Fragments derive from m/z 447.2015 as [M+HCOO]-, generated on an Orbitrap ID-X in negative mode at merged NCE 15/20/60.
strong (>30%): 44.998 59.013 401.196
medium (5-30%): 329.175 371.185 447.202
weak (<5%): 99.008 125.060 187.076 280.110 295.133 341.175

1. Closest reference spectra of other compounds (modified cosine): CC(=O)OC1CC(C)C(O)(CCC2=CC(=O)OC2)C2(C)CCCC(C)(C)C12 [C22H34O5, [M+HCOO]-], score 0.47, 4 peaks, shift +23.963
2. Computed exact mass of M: 402.2042
3. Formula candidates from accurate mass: C18H31ClN4O4 (-0.2 ppm), C17H31FN6S2 (-0.7 ppm), C18H30F4O5 (+0.9 ppm), C23H30O6 (-2.3 ppm), C15H32ClFN4O5 (-3.1 ppm); 48 CHNOPSFCl formulas within 5 ppm
4. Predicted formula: C23H30O6
5. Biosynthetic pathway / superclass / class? Terpenoids; Steroids
6. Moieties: ester; ketone; alcohol; steroid-type tetracycle
7. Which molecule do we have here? prednisolone acetate
8. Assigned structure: CC(=O)OCC(=O)C1(O)CCC2C3CCC4=CC(=O)C=CC4(C)C3C(O)CC21C
9. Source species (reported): Rehmannia glutinosa
